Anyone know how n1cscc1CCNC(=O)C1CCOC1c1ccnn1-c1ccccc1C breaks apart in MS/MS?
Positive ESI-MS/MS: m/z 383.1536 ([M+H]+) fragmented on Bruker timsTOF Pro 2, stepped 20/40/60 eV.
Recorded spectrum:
85.012 [73] | 112.023 [509] C5H6NS+ | 155.028 [421] C6H7N2OS+ | 169.077 [63] C11H9N2+ | 183.093 [67] C12H11N2+ | 197.108 [46] C13H13N2+ | 199.124 [90] C13H15N2+ | 211.124 [38] C14H15N2+ | 225.070 [52] | 229.134 [999] C14H17N2O+ | 255.113 [45] C15H15N2O2+ | 383.154 [421] C20H23N4O2S+
Ion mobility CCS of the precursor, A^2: 191.6
